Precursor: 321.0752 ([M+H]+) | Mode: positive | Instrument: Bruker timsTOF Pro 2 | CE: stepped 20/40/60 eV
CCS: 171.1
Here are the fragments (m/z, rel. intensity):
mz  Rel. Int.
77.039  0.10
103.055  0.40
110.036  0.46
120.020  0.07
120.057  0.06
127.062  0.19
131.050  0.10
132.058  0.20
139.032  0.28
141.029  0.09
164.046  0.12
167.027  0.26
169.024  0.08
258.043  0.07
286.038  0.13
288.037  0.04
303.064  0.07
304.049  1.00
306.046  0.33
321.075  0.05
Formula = C14H13ClN4O3
Smiles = NC(=O)c1[nH]ncc1NC(=O)C1COc2ccc(Cl)cc2C1
